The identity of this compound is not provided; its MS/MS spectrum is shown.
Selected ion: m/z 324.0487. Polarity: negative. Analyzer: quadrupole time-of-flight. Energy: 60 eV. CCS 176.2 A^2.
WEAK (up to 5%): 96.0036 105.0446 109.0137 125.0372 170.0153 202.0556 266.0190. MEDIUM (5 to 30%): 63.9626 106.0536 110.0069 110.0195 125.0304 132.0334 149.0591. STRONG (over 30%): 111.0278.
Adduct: [M-H]-
Formula: C13H15N3O3S2
Groups: aniline nitrogen, sulfonamide, urea, benzene ring, thiophene
Smiles: CCc1ccc(S(=O)(=O)Nc2ccc(NC(N)=O)cc2)s1
